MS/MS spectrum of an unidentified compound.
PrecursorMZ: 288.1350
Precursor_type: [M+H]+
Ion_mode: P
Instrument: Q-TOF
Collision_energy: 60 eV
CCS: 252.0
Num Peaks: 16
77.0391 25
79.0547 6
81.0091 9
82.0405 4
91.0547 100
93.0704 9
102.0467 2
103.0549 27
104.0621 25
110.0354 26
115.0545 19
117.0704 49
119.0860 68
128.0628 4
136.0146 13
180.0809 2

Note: [M+H]+ assumed; M = 288.1350 - 1.0073 = 287.1277 Da.
10 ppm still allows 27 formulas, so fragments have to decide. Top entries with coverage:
C15H17N3O3 +2.5 ppm, 100%
C10H18ClN7O +5.5 ppm, 94%
C9H18N7O2P +6.1 ppm, 100%
C8H14FN9O2 +7.9 ppm, 100%
Coverage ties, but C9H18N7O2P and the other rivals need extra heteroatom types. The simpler C15H17N3O3 is right (+2.5 ppm; RDBE 9).
How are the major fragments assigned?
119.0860 C9H11+, loss of C6H7N3O3
117.0704 C9H9+, loss of C6H9N3O3
110.0354 C4H4N3O+, loss of C11H14O2
104.0621 C8H8+, loss of C7H10N3O3
103.0549 C8H7+, loss of C7H11N3O3
91.0547 C7H7+, loss of C8H11N3O3; benzyl/tropylium
77.0391 C6H5+, loss of C9H13N3O3; phenyl
Identified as C(C(=O)Nc1cc(C(=O)O)n[nH]1)C(C)c1ccccc1C (molecular formula C15H17N3O3).
Stereo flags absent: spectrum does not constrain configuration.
